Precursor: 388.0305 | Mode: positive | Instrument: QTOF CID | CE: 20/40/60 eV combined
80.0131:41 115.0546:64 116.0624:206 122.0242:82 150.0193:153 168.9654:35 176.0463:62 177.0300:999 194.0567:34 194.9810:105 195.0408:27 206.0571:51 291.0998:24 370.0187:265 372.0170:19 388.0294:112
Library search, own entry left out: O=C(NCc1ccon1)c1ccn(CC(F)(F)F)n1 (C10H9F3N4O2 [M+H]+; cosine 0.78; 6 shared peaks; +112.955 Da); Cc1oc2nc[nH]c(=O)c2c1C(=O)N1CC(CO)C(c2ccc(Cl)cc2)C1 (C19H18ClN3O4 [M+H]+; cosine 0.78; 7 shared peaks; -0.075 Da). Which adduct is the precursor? [M+H]+. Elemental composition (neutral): C17H14BrN3O3. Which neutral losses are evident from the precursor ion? H2O (water) to 370.0187. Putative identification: N-[(1R,2S)-2-(4-bromophenyl)cyclopropyl]-6-methyl-4-oxo-3H,4H-furo[2,3-d]pyrimidine-5-carboxamide. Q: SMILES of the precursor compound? Cc1oc2nc[nH]c(=O)c2c1C(=O)NC1CC1c1ccc(Br)cc1.
